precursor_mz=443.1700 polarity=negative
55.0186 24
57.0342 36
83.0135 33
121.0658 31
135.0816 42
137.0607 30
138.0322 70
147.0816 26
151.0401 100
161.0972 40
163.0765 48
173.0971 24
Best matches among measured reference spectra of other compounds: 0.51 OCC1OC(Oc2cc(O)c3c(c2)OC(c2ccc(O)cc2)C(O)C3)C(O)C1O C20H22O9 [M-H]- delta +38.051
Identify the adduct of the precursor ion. [M-H]-
From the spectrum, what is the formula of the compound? C24H28O8
Fragment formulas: 163.0765 C10H11O2-; 161.0972 C11H13O-; 151.0401 C8H7O3-; 138.0322 C7H6O3-; 135.0816 C9H11O-
Functional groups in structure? lactone, ketone, alcohol
Which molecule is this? Purpurogenolide E
Proposed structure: CC1OC2OC(=O)C3(C)CC4=C(CO)C5=C(CC(=O)C4(C)C(C1=O)C23)C(C)(C)OC(=O)C5
Known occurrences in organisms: Penicillium purpurogenum
Instrument: Orbitrap ID-X
Energy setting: 60% (normalized)
